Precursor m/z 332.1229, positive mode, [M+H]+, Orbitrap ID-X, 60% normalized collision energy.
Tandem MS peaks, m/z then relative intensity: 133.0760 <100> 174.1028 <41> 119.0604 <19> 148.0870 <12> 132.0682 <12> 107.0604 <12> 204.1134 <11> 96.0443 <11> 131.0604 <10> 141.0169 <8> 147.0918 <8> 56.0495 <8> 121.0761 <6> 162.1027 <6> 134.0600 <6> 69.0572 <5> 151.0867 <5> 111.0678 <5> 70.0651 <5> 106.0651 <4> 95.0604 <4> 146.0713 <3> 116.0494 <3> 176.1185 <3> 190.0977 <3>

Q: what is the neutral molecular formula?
C17H18FN3OS
Anyone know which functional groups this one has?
amide, thioether, benzene ring, pyridine, aryl fluoride
What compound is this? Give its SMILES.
CN(C(=O)CSc1ccc(F)cc1)C1CN(c2ccccn2)C1
